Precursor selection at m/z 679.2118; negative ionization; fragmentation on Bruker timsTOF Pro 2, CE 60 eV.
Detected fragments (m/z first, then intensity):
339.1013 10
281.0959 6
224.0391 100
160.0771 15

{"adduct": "[2M-H]-", "neutral_mass": "340.1093", "formula": "C15H20N2O5S", "fragments": "281.0959 C13H17N2O3S-, 224.0391 C10H10NO3S-, 160.0771 C10H10NO-", "smiles": "N1C(=O)CCCc2cc(S(=O)(=O)N(CCC)CC(=O)O)ccc21"}
